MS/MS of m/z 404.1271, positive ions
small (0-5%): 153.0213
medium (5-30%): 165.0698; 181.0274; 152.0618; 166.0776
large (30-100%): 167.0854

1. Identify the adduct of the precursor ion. [M+H]+
2. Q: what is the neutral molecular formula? C22H18ClN5O
3. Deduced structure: O=C(NCc1nnnn1-c1ccc(Cl)cc1)C(c1ccccc1)c1ccccc1
4. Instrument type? Orbitrap ID-X
5. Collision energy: NCE 60
